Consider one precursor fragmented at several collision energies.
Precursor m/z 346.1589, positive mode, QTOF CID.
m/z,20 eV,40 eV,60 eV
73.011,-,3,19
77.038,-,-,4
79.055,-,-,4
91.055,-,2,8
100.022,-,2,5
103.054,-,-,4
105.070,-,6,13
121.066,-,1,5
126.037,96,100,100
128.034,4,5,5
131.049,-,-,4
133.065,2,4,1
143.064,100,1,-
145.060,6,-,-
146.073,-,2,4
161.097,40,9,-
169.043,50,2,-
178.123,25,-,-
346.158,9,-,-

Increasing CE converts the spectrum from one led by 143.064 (C6H11N2S+) to one led by 126.037 (C6H8NS+).
Adduct	[M+H]+
Formula	C18H23N3O2S
Smiles	COc1ccccc1C1(CNC(=O)NC(C)c2nc(C)cs2)CC1
